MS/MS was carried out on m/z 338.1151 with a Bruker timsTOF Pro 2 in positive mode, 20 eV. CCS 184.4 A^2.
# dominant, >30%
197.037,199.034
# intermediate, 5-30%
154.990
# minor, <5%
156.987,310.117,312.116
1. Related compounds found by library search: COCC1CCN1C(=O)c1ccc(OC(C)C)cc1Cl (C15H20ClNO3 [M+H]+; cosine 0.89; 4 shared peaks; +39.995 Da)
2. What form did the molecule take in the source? [M+H-NH3]+
3. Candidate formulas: C15H25ClF2N2OS (-0.1 ppm), C17H23ClN2O4 (-0.7 ppm), C11H23F4N2O4P (+3.4 ppm), C15H19F5N2O2 (-6.5 ppm); 78 CHNOPSFCl formulas within 10 ppm
4. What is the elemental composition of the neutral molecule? C17H23ClN2O4
5. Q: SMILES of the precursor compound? COCC1(C(N)=O)CCCN1C(=O)c1ccc(OC(C)C)cc1Cl
